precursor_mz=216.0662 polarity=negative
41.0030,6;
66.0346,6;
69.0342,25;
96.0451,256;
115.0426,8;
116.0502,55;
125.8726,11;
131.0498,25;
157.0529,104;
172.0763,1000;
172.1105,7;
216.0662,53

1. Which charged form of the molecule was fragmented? [M-H]-
2. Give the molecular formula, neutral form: C12H11NO3
3. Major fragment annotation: 172.0763 C11H10NO-; 157.0529 C10H7NO-; 116.0502 C8H6N-; 96.0451 C5H6NO-
4. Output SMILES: CCc1onc(-c2ccccc2)c1C(=O)O
5. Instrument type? Orbitrap ID-X
6. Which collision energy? NCE 15%
